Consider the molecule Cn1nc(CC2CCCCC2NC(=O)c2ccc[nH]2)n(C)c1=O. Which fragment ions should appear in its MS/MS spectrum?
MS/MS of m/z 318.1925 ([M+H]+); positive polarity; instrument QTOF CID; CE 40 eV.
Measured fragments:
strong (>30%): 126.0669 208.1450
medium (5-30%): 81.0701 94.0291 128.0822
weak (<5%): 140.0831 225.1708
